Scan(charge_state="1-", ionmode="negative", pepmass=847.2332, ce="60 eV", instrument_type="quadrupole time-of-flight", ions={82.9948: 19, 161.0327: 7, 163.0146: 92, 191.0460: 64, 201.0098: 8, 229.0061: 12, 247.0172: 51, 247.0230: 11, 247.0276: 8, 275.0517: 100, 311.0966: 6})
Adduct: [2M-H]-
Formula: C21H20N4O4S
Fragments: 191.0460 C9H7N2O3-; 82.9948 C4H3S-
Smiles: C#CCCC1(CCC(=O)Nc2cc3c(cc2NC(=O)c2cccs2)OCCO3)N=N1
